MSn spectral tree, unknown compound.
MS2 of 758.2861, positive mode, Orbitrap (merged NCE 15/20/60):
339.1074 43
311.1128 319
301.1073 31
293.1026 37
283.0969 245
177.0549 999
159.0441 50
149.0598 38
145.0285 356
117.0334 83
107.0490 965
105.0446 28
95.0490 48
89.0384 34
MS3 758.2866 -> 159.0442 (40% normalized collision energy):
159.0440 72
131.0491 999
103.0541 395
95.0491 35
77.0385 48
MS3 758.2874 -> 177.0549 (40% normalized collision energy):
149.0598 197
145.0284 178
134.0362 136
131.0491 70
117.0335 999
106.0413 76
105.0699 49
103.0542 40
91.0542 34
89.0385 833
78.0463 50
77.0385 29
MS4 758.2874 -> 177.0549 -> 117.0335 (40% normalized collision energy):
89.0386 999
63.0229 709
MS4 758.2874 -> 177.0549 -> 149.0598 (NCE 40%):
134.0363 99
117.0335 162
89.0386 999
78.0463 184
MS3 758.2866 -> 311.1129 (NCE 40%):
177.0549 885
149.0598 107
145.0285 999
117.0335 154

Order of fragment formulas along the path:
C34H48NO18+ -(C24H41NO16)-> C10H7O2+
C34H48NO18+ -(C24H39NO15)-> C10H9O3+ -(C2H4O2)-> C8H5O+
C34H48NO18+ -(C24H39NO15)-> C10H9O3+ -(CO)-> C9H9O2+
C34H48NO18+ -(C19H29NO11)-> C15H19O7+
Adduct	[M+NH4]+
Formula	C34H44O18
Smiles	COc1cc(C=CC(=O)OC(C)(C)C(OC2OC(CO)C(O)C(O)C2O)C(=O)OCc2ccc(OC3OC(CO)C(O)C(O)C3O)cc2)ccc1O
